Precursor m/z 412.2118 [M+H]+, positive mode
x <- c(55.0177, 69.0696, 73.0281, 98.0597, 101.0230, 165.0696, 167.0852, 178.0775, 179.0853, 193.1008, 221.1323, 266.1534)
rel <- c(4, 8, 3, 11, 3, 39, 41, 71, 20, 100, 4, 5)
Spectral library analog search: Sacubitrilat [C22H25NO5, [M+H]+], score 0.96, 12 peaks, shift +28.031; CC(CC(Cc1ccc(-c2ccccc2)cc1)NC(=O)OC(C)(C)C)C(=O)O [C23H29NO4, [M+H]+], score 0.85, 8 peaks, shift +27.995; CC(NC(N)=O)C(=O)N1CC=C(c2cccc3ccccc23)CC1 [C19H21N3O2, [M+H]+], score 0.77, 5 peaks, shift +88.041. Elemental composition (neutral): C24H29NO5. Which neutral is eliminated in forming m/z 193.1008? C9H17NO5. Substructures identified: carboxylic acid, ester, amide, benzene ring. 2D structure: CCOC(=O)C(C)CC(Cc1ccc(-c2ccccc2)cc1)NC(=O)CCC(=O)O. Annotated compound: Sacubitril. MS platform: Orbitrap ID-X. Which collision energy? NCE 60%.
